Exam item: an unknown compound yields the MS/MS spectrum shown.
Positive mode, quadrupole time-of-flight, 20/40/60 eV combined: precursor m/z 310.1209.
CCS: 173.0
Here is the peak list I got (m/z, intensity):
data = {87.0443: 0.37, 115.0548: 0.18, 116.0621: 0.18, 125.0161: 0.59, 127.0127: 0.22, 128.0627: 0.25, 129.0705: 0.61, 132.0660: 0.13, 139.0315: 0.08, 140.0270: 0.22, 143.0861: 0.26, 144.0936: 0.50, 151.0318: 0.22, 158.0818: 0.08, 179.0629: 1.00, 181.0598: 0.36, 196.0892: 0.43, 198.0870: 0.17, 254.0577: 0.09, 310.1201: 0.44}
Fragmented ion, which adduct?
[M+H]+
Neutral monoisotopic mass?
309.1132
What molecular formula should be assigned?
C16H20ClNO3
Which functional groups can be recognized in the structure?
amide, benzene ring, aryl chloride
What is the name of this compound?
N-[(4-chlorophenyl)(2-methylcyclopropyl)methyl]-1,4-dioxane-2-carboxamide
Proposed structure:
N(C(=O)C1COCCO1)C(c1ccc(Cl)cc1)C1CC1C
